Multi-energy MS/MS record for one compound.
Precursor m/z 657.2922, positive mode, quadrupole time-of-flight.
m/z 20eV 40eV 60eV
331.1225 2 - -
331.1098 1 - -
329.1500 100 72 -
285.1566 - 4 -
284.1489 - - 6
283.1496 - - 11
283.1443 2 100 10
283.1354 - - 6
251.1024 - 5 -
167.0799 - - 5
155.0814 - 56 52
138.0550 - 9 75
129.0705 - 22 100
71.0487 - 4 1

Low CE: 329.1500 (C18H21N2O4+) most intense. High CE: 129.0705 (C10H9+) most intense.
- Which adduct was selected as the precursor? [2M+H]+
- For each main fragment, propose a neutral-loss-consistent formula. 329.1500 C18H21N2O4+; 283.1443 C17H19N2O2+; 155.0814 C7H11N2O2+; 138.0550 C7H8NO2+; 129.0705 C10H9+
- Provide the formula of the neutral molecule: C18H20N2O4
- Can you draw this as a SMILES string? c1(C(C)C)cc(C(=O)N2C(C(=O)O)CCC2c2ccccc2)no1
